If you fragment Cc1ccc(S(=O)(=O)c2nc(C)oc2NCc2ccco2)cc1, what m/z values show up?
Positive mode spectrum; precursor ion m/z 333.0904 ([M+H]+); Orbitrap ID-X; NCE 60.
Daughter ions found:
+++ 30-100%: 81.0330 [C5H5O+] / 111.0258 [C6H7S+] / 139.0207 [C7H7OS+]
++ 5-30%: 44.9791 / 53.0383 [C4H5+] / 67.0538 / 91.0538 [C7H7+] / 95.0487 / 105.0443
+ 0-5%: 78.0460 [C6H6+] / 109.0643 / 180.0348
